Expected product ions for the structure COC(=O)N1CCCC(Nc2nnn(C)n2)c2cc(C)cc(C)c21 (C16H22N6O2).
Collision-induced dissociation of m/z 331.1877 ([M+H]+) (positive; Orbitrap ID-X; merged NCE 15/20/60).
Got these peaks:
Mz <- c(144.0805, 144.0933, 145.0883, 145.1011, 146.0962, 157.0883, 158.0962, 159.1040, 172.1119, 173.1198, 182.0963, 185.0834, 200.1069, 232.1333, 299.1617, 331.1865)
rel <- c(2, 2, 4, 2, 4, 14, 6, 3, 49, 3, 3, 3, 22, 100, 6, 3)
ann <- c("C10H10N+", "C11H12+", "C10H11N+", "C11H13+", "C10H12N+", "C11H11N+", "C11H12N+", "C11H13N+", "C12H14N+", "C12H15N+", "C13H12N+", NA, "C13H14NO+", "C14H18NO2+", "C15H19N6O+", "C16H23N6O2+")
